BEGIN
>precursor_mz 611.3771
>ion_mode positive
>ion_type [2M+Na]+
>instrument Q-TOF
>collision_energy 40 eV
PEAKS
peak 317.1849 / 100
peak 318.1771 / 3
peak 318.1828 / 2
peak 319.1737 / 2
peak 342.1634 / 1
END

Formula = C16H26N2O3
